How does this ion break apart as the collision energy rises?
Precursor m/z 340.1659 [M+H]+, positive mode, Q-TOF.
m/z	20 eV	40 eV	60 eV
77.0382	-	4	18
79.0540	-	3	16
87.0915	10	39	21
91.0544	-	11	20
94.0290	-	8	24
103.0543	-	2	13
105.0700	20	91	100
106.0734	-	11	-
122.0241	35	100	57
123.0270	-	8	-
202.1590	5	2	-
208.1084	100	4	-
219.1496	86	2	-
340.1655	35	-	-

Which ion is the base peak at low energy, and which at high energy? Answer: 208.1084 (C10H14N3O2+) and 105.0700 (C8H9+), respectively.
Q: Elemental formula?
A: C19H21N3O3
Q: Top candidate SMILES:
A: Cc1ccccc1CC(=O)N1CCN(C(=O)c2ccc(=O)[nH]c2)CC1
